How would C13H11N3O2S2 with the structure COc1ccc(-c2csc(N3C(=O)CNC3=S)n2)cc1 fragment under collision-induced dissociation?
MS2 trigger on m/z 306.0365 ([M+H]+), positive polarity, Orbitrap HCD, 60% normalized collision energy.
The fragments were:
strong (>30%): 232.0540 [C11H10N3OS+] 164.0291
medium (5-30%): 217.0307 150.0134 205.0431 [C10H9N2OS+] 219.0588 [C11H11N2OS+] 165.0370 224.0200 132.0570 46.9951 [CH3S+] 206.0509 [C10H10N2OS+] 175.0089 [C9H5NOS+] 189.0357 121.0648 204.0353 [C10H8N2OS+] 190.0324 [C10H8NOS+]
